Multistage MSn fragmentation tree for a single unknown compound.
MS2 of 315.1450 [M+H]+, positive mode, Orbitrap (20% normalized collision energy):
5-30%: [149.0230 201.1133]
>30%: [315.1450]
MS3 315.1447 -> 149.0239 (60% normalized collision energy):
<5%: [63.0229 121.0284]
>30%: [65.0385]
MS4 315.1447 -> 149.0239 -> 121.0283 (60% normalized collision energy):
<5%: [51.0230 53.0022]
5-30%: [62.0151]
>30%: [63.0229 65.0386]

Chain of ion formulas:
C16H19N4O3+ -(C8H14N4)-> C8H5O3+ -(CO)-> C7H5O2+
formula: C16H18N4O3
smiles: CC(C)c1nnc2n1CCN(C(=O)c1ccc3c(c1)OCO3)C2
name: 7-(2H-1,3-BENZODIOXOLE-5-CARBONYL)-3-(PROPAN-2-YL)-5H,6H,7H,8H-[1,2,4]TRIAZOLO[4,3-A]PYRAZINE
